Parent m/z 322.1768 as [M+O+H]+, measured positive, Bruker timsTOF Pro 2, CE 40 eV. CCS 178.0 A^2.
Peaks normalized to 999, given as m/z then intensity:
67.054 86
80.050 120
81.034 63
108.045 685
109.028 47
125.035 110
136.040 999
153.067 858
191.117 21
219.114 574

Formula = C16H23N3O3
Smiles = O=C(NC1CCCC1N1CCC(O)C1)c1ocnc1C1CC1
